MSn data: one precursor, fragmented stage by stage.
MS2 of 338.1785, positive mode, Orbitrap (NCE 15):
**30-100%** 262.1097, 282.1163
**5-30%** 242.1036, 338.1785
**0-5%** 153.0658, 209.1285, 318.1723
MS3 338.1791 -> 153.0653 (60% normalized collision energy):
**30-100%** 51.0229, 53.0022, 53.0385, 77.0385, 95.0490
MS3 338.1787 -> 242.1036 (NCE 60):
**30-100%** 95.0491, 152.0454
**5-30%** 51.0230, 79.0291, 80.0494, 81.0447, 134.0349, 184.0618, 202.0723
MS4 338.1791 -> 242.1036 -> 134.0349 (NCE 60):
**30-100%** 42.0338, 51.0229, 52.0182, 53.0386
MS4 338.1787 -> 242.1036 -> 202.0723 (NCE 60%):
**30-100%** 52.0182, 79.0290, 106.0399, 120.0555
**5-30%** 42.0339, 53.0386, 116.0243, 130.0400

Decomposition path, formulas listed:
C16H22F2N5O+ -(C4H10F2)-> C12H12N5O+ -(C6H8N2)-> C6H4N3O+
C16H22F2N5O+ -(C4H10F2)-> C12H12N5O+ -(C3H4)-> C9H8N5O+
Which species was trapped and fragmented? [M+H]+
Formula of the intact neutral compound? C16H21F2N5O
Q: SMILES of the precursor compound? Cc1[nH]nc(C(F)F)c1NC(=O)c1cc(C2CC2)n(C(C)(C)C)n1
